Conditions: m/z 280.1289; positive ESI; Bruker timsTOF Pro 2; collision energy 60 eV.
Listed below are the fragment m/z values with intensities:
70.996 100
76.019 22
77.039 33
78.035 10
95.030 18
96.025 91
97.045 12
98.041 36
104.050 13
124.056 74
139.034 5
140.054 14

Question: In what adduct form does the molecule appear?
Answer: [M+H]+
Question: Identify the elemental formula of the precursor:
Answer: C14H19FN3S+
Question: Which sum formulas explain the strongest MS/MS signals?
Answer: 124.056 C7H7FN+, 98.041 C5H5FN+, 96.025 C5H3FN+, 95.030 C6H4F+, 76.019 C5H2N+
Question: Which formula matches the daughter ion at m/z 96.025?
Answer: C5H3FN+
Question: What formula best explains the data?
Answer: C14H18FN3S
Question: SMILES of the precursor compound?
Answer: CC(C)c1nc(CNC(C)c2cncc(F)c2)cs1
